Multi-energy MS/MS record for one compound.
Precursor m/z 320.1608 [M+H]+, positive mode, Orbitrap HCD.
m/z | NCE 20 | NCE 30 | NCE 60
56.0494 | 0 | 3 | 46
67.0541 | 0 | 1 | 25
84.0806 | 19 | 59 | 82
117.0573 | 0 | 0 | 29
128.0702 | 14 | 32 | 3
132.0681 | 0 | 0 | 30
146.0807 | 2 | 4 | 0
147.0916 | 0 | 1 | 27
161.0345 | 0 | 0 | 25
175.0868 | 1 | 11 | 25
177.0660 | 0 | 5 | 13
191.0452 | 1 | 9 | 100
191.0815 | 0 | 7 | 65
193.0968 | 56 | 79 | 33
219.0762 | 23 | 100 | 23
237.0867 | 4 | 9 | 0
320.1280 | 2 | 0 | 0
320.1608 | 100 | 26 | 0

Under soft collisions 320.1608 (C16H22N3O4+) leads; under hard collisions 191.0452 (C9H7N2O3+) leads.
Which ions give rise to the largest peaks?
219.0762 C11H11N2O3+, 193.0968 C10H13N2O2+, 191.0815 C10H11N2O2+, 191.0452 C9H7N2O3+, 177.0660 C9H9N2O2+, 175.0868 C10H11N2O+, 161.0345 C8H5N2O2+, 147.0916 C9H11N2+
Give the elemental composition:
C16H21N3O4
Molecular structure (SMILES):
COC(=O)c1cnc2c(c1)CCCN2C(=O)N1CCCC(O)C1
